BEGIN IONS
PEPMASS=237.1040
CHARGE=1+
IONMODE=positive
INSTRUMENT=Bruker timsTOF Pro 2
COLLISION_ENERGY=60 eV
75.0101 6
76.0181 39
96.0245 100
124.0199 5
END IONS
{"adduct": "[M+H-CH3OH]+", "formula": "C13H17FN2O3", "groups": "amide, methoxy, pyridine, morpholine, aryl fluoride", "name": "4-(5-fluoropyridine-3-carbonyl)-3-(2-methoxyethyl)morpholine", "smiles": "COCCC1COCCN1C(=O)c1cncc(F)c1"}
